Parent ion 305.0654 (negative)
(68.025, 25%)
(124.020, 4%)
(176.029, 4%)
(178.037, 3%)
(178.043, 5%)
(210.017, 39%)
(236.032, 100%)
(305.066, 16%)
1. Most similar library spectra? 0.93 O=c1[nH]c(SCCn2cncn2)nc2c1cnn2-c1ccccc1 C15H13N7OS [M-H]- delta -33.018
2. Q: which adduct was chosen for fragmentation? [M-H]-
3. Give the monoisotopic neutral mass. 306.0721
4. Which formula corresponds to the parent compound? C12H14N6S2
5. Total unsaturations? 9
6. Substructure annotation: thioether; thiophene; pyrimidine
7. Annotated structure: Cc1sc2nc(SCCn3cncn3)nc(N)c2c1C
8. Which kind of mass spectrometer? Bruker timsTOF Pro 2
9. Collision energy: 20/40/60 eV combined
10. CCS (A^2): 183.2
